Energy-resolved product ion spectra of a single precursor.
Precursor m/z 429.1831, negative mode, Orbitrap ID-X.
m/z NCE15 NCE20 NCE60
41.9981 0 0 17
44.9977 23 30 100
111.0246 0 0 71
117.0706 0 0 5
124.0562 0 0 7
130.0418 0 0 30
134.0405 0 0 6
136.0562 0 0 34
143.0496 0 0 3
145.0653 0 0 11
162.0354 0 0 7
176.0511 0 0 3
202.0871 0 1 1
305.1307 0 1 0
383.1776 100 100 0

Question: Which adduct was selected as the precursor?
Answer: [M+HCOO]-
Question: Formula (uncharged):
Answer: C22H25FN2O3
Question: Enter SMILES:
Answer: N(CC1(C(O)c2ccccc2)CC1)C(=O)c1cc(F)ccc1N1CCOCC1
